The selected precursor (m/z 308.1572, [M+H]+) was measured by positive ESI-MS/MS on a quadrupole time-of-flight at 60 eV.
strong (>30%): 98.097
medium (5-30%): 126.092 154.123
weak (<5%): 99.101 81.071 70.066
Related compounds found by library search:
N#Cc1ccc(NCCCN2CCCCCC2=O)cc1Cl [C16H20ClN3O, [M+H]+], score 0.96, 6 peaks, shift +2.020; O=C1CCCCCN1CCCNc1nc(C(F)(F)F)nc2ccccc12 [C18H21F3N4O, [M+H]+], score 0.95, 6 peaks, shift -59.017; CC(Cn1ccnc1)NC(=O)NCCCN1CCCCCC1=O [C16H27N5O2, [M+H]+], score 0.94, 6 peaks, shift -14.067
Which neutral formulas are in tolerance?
C16H19F2N3O (+1.0 ppm), C15H24ClF2NO (-5.0 ppm), C10H22ClN7O2 (-7.9 ppm); 21 CHNOPSFCl formulas within 10 ppm
Formula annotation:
C16H19F2N3O
2D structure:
c1c(C#N)cc(F)c(NCCCN2CCCCCC2=O)c1F
Compound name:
3,5-difluoro-4-{[3-(2-oxoazepan-1-yl)propyl]amino}benzonitrile
